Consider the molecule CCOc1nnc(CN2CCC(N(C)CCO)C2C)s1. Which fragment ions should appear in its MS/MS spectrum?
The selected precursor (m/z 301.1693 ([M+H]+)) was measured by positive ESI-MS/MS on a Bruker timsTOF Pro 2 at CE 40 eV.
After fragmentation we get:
{<peak mz="96.0811" i="100"/> = C6H10N+; <peak mz="86.0604" i="38"/> = C4H8NO+; <peak mz="171.1498" i="37"/> = C9H19N2O+; <peak mz="114.0913" i="31"/> = C6H12NO+; <peak mz="128.1074" i="24"/> = C7H14NO+; <peak mz="156.1260" i="17"/> = C8H16N2O+; <peak mz="143.1183" i="16"/> = C7H15N2O+; <peak mz="98.0967" i="13"/> = C6H12N+; <peak mz="114.9971" i="10"/> = C3H3N2OS+; <peak mz="100.0757" i="8"/> = C5H10NO+; <peak mz="198.0697" i="7"/> = C8H12N3OS+; <peak mz="84.0813" i="6"/> = C5H10N+; <peak mz="88.0758" i="5"/> = C4H10NO+; <peak mz="86.0962" i="4"/> = C5H12N+}
CCS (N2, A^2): 166.6
